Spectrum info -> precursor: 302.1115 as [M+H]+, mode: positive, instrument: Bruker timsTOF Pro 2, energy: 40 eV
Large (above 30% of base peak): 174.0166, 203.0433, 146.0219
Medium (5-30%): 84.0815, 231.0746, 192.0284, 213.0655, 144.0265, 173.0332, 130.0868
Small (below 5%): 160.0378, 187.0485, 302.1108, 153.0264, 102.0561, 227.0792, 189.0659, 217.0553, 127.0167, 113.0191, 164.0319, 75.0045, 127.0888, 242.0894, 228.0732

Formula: C13H14F3N3O2
Fragments: 231.0746 C10H10F3N2O+, 203.0433 C8H6F3N2O+, 174.0166 C7H3F3NO+, 146.0219 C6H3F3N+, 84.0815 C5H10N+
Name: 3-methyl-4-[6-(trifluoromethyl)pyridine-2-carbonyl]-1,4-diazepan-2-one
Smiles: CC1C(=O)NCCCN1C(=O)c1cccc(C(F)(F)F)n1
